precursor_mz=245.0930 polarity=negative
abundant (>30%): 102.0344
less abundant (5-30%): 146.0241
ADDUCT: [M-H]-
FORMULA: C13H14N2O3
PRECURSOR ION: C13H13N2O3-
SMILES: CC(C)Cn1nc(C(=O)O)c2ccccc2c1=O
INSTRUMENT: Orbitrap ID-X
COLLISION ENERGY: NCE 60%
